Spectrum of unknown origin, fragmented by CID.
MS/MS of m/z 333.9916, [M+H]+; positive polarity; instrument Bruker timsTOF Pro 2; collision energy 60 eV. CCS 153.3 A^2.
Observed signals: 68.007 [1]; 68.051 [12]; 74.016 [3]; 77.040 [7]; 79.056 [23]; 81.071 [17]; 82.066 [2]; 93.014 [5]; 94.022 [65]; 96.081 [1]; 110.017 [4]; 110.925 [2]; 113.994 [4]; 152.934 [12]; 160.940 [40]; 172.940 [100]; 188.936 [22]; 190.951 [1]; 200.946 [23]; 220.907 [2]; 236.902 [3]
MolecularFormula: C12H13BrFNO2S
Which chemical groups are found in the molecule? sulfonamide, benzene ring, piperidine, pyrrolidine, aryl fluoride, aryl bromide
Structure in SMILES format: O=S(=O)(c1c(F)cccc1Br)N1CC2CCC1C2
What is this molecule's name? 2-(2-bromo-6-fluorobenzenesulfonyl)-2-azabicyclo[2.2.1]heptane
